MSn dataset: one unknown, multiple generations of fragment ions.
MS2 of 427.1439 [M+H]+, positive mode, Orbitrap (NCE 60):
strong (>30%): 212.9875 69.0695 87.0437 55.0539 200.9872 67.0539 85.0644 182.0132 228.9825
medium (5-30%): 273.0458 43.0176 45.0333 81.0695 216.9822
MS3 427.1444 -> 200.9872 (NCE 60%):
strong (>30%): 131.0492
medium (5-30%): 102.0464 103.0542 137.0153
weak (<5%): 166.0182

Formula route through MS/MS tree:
C22H29Cl2O4+ -(C13H22O3)-> C9H7Cl2O+
FORMULA	C22H28Cl2O4
CLASS	Indanones
NAME	DCPIB
SMILES	CCCCC1(C2CCCC2)Cc2cc(OCCCC(=O)O)c(Cl)c(Cl)c2C1=O
